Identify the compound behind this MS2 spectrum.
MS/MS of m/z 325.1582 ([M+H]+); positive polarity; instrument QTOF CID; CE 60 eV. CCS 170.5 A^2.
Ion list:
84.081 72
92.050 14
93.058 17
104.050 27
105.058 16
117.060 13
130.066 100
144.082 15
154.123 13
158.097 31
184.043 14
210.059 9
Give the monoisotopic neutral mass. 324.1508
Elemental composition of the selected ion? C16H25N2O3S+
Assigned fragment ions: 158.097 C11H12N+; 130.066 C9H8N+; 84.081 C5H10N+
The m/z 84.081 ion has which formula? C5H10N+
Seeing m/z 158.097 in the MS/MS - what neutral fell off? C5H13NO3S
Diagnostic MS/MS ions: 84.081 = tetrahydropyridinium (piperidine type)
Which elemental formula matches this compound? C16H24N2O3S
Degrees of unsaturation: 6
What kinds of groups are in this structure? amide; aniline nitrogen; benzene ring; piperidine
Which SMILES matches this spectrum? CC(C)C(=O)NC1CCCN(c2ccccc2S(C)(=O)=O)C1
What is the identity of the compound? N-[1-(2-methanesulfonylphenyl)piperidin-3-yl]-2-methylpropanamide
